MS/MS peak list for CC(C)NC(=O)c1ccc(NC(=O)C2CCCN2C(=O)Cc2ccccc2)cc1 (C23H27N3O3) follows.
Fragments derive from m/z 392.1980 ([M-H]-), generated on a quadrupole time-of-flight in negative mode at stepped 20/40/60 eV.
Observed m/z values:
92.0509 (10.1) "C6H6N-"
177.1033 (30.5) "C10H13N2O-"
214.0873 (3.7) "C13H12NO2-"
274.1568 (100.0) "C15H20N3O2-"
275.1531 (8.1)
392.1990 (5.5) "C23H26N3O3-"
